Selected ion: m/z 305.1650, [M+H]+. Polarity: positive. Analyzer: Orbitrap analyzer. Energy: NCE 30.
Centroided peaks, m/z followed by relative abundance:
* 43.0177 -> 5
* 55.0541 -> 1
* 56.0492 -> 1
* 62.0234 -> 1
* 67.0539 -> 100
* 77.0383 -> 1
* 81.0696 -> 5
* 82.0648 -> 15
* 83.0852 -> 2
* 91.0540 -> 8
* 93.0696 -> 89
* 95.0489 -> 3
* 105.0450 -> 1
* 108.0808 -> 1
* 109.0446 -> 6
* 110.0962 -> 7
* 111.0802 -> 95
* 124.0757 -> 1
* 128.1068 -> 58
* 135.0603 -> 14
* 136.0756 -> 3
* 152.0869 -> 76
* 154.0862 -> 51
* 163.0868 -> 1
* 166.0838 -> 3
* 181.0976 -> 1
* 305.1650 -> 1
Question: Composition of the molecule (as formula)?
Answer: C17H21FN2O2
Question: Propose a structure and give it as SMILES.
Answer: C(=O)(NC1CC1c1cccc(F)c1)N1C2CCC1C(CO)C2
Question: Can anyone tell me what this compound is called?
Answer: N-[2-(3-fluorophenyl)cyclopropyl]-2-(hydroxymethyl)-7-azabicyclo[2.2.1]heptane-7-carboxamide
